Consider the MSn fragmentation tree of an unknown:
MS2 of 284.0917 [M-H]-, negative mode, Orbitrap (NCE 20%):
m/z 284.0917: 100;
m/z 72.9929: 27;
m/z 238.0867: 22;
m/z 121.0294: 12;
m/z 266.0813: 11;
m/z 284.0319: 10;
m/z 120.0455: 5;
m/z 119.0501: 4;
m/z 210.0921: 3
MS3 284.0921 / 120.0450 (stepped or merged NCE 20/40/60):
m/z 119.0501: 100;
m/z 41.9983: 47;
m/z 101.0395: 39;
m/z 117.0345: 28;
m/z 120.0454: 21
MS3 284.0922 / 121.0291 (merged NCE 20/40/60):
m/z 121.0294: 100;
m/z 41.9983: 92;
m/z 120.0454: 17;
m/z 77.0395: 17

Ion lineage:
C16H14NO4-, minus C9H8O3 gives C7H6NO-
Q: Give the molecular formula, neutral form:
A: C16H15NO4
Q: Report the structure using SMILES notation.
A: O=C(NC(c1ccccc1)C(O)C(=O)O)c1ccccc1
